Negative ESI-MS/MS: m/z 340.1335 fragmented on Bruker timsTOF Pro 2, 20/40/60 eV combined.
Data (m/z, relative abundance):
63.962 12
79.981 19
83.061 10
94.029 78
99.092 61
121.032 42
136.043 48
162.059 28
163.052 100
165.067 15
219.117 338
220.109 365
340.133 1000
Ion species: [M-H]-
Neutral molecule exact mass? 341.1409
What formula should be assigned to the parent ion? C15H22N3O4S-
Major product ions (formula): 220.109 C11H14N3O2-; 219.117 C9H19N2O2S-; 163.052 C8H7N2O2-; 99.092 C5H11N2-; 94.029 C5H4NO-
What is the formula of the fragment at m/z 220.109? C11H14N3O2-
What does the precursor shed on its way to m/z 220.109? C4H8O2S
Proposed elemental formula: C15H23N3O4S
What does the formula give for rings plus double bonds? 6
Which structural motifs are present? amide; phenol; sulfonamide; pyridine
SMILES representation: CCCCS(=O)(=O)N1CCCN(C(=O)c2cccnc2O)CC1
